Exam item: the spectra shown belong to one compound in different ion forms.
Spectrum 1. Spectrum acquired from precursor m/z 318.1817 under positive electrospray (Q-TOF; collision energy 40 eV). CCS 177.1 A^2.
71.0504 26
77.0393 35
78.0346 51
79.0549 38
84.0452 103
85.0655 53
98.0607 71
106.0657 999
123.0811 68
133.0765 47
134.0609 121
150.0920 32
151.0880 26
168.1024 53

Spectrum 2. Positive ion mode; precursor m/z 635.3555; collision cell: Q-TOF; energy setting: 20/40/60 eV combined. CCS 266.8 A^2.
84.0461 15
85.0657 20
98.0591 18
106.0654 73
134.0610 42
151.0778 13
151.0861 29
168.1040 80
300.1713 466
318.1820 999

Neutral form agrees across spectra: 317.1744 from 318.1817 as [M+H]+, 317.1741 from 635.3555 as [2M+H]+.
Question: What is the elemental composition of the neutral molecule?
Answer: C17H23N3O3
Question: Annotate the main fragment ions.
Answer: from the [2M+H]+ precursor, 318.1820 C17H24N3O3+; 300.1713 C17H22N3O2+; 134.0610 C8H8NO+; 106.0654 C7H8N+
Question: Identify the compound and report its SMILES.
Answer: CCc1cccnc1C(=O)NC1CCC(=O)NC1C1CCCO1
